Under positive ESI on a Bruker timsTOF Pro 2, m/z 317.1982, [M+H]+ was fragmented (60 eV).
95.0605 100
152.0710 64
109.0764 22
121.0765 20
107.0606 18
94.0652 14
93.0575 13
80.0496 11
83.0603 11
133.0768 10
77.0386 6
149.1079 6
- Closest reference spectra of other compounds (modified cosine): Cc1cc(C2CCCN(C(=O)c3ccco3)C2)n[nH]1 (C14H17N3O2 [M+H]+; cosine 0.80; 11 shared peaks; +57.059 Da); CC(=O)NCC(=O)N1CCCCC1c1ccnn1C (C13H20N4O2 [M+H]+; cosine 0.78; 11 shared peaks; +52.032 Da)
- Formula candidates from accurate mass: C9H26ClFN8O (+2.2 ppm), C17H24N4O2 (+3.2 ppm), C14H28ClF3N2 (+5.1 ppm), C22H24N2 (-9.6 ppm); 19 CHNOPSFCl formulas within 10 ppm
- Which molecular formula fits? C17H24N4O2
- Groups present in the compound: amide; piperidine; pyrazole
- Molecular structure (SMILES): Cc1n[nH]cc1C1CCN(C(=O)c2cc(C(C)(C)C)on2)CC1
